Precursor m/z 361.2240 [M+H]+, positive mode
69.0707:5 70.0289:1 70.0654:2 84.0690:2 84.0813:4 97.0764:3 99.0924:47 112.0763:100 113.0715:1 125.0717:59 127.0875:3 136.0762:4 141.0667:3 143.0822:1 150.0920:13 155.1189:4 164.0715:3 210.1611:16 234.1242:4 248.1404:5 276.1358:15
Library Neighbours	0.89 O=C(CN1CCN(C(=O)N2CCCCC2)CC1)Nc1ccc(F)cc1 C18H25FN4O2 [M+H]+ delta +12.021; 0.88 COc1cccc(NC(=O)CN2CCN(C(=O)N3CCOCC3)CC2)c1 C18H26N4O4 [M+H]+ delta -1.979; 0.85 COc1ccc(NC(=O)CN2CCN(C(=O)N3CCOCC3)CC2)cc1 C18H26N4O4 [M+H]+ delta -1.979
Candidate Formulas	C12H28N10OS (-0.3 ppm), C19H28N4O3 (+1.6 ppm), C13H30F2N4O5 (-4.7 ppm), C24H28N2O (-9.5 ppm); 29 CHNOPSFCl formulas within 10 ppm
Formula	C19H28N4O3
Name	N-(4-methoxyphenyl)-2-[4-(piperidine-1-carbonyl)piperazin-1-yl]acetamide
Smiles	COc1ccc(NC(=O)CN2CCN(C(=O)N3CCCCC3)CC2)cc1
Instrument	Bruker timsTOF Pro 2
Collision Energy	40 eV
Ccs	196.7
